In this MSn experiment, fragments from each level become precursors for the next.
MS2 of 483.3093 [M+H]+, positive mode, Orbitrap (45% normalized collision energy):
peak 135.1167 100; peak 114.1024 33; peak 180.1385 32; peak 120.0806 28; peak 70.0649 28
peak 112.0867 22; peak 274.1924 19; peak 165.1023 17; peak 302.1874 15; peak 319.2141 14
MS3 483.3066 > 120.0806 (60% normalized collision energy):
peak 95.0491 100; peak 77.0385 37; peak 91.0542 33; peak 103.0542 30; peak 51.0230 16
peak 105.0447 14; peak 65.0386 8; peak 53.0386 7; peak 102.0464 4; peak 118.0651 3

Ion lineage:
C26H39N6O3+ -(C18H29N5O3)-> C8H10N+
formula	C26H38N6O3
smiles	NC(=O)C(Cc1ccccc1)NC(=O)C(CCCN=C(N)N)NC(=O)C12CC3CC(CC(C3)C1)C2
